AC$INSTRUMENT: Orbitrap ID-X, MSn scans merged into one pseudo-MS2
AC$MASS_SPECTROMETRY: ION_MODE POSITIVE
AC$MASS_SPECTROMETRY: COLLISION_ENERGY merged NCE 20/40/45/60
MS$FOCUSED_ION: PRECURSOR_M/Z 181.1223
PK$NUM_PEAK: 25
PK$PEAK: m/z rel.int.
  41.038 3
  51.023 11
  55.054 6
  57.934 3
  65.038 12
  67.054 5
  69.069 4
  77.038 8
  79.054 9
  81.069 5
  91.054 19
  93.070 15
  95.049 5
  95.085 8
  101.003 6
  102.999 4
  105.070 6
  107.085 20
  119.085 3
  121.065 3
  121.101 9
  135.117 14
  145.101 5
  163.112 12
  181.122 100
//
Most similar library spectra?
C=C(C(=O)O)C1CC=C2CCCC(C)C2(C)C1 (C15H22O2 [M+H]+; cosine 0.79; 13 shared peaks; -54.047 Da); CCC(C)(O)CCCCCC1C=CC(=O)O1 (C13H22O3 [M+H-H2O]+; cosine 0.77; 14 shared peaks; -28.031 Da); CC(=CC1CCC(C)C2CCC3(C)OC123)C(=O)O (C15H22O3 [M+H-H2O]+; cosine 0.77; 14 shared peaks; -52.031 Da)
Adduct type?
[M+H]+
Elemental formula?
C11H16O2
Main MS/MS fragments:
135.117 C10H15+, 107.085 C8H11+, 93.070 C7H9+, 91.054 C7H7+, 65.038 C5H5+
How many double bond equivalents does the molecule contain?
4
What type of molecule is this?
Organoheterocyclic compounds / Benzofurans
Natural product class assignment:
Terpenoids > Apocarotenoids
SMILES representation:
CC1(C)CCCC2(C)OC(=O)C=C12
What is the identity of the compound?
Dihydroactinidiolide
